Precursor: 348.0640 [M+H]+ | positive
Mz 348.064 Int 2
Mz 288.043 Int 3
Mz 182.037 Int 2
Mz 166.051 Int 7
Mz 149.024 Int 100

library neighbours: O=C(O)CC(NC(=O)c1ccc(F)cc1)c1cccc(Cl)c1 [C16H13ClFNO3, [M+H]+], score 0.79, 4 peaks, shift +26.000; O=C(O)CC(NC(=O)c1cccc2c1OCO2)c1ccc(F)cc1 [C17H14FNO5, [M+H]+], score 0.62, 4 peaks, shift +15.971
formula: C17H14ClNO5
smiles: O=C(O)CC(NC(=O)c1ccc2c(c1)OCO2)c1cccc(Cl)c1
instrument: Bruker timsTOF Pro 2
collision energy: 20 eV
ccs: 180.7
